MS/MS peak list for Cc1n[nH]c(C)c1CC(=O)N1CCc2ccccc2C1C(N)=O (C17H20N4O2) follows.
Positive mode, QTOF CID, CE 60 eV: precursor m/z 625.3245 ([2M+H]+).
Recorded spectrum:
132.0811: 100 <C9H10N+>
268.1457: 21 <C16H18N3O+>
109.0768: 7 <C6H9N2+>
